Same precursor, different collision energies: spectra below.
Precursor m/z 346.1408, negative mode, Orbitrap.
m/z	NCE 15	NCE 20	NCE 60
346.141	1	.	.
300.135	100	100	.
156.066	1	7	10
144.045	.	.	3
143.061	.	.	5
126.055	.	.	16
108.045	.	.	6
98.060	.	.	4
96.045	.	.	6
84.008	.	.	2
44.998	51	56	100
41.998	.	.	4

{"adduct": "[M+HCOO]-", "formula": "C16H19N3O3", "smiles": "O=C(NCC(O)c1ccc(-n2cccn2)cc1)C1CCOC1", "name": "N-{2-hydroxy-2-[4-(1H-pyrazol-1-yl)phenyl]ethyl}oxolane-3-carboxamide"}
